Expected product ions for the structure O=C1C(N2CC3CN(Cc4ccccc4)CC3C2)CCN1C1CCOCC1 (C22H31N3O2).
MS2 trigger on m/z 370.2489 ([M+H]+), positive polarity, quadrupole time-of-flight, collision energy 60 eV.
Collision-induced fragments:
faint [up to 5%]: 82.066 [C5H8N+]	134.097 [C9H12N+]	211.145 [C11H19N2O2+]. moderate [5 to 30%]: 70.066 [C4H8N+]	72.082 [C4H10N+]	111.093 [C6H11N2+]	114.092 [C6H12NO+]. intense [over 30%]: 91.055 [C7H7+].
